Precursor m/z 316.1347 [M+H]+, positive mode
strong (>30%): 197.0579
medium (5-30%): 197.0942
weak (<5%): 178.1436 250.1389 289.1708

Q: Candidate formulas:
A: C18H18FNO3 (+1.1 ppm), C11H26NO5PS (+1.6 ppm), C13H22ClN5S (-3.2 ppm), C21H17NO2 (+4.7 ppm); 43 CHNOPSFCl formulas within 10 ppm
Q: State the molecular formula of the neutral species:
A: C18H18FNO3
Q: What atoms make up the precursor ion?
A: C18H19FNO3+
Q: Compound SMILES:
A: O=C(c1ccc(Oc2ccccc2)cc1)N1CC(F)CC1CO
Q: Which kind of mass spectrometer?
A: Bruker timsTOF Pro 2
Q: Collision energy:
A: 40 eV
Q: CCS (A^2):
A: 257.6
